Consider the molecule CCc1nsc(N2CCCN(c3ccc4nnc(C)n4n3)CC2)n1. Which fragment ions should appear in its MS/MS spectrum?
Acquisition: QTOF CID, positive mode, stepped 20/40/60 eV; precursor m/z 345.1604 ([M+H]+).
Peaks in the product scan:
strong [30-100%] at m/z 345.161 [C15H21N8S+].
medium [5-30%] at m/z 135.067 [C6H7N4+]	162.078 [C7H8N5+]	188.094 [C9H10N5+]	190.110 [C9H12N5+]	258.146.
weak [0-5%] at m/z 141.049 [C6H9N2S+]	142.044 [C5H8N3S+]	170.075 [C7H12N3S+]	176.094 [C8H10N5+]	196.091 [C9H14N3S+].
CCS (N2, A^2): 172.9
